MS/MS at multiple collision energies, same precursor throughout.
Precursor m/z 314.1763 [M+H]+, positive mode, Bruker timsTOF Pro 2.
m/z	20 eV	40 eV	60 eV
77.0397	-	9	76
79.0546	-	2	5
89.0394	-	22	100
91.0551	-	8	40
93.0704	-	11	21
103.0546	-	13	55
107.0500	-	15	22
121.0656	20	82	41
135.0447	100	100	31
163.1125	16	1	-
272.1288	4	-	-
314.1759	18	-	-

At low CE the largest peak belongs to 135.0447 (C8H7O2+); by high CE, 89.0394 (C7H5+) is largest.
- Which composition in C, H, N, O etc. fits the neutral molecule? C19H23NO3
- Molecular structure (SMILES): CC(C)Oc1ccc(CCNC(=O)c2ccc(CO)cc2)cc1
